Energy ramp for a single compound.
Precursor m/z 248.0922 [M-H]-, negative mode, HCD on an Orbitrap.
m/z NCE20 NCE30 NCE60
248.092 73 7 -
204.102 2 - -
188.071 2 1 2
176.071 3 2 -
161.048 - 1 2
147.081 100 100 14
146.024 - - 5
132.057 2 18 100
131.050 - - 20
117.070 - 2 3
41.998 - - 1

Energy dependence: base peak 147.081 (C10H11O-) at low CE -> 132.057 (C9H8O-) at high CE.
Molecular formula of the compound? C13H15NO4
Structure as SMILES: C(=O)(O)C1CC(=O)N(C)C1c1cccc(OC)c1
